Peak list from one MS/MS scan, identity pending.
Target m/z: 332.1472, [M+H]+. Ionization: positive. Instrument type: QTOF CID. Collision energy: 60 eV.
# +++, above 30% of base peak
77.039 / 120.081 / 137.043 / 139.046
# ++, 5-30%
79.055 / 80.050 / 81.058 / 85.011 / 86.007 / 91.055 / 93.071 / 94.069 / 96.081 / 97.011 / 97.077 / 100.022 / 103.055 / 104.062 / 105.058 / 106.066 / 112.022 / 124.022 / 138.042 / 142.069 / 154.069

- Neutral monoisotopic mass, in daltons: 331.1388
- How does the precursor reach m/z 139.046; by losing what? C7H17N2O2S
- Suggest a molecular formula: C14H25N3O2S2
- Determine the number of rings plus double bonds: 4
- What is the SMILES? CCS(=O)(=O)N1CCN(Cc2cnc(C(C)(C)C)s2)CC1
